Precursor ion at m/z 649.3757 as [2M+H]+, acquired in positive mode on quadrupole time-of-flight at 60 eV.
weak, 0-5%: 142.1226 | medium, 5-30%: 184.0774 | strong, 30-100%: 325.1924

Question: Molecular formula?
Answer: C20H24N2O2
Question: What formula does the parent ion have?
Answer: C40H49N4O4+
Question: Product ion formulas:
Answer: 325.1924 C20H25N2O2+; 184.0774 C12H10NO+; 142.1226 C8H16NO+
Question: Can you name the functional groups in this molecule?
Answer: amide; alcohol; benzene ring; pyridine; piperidine
Question: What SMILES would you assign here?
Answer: C(C)C1(CO)CCN(C(=O)c2cncc(-c3ccccc3)c2)CC1
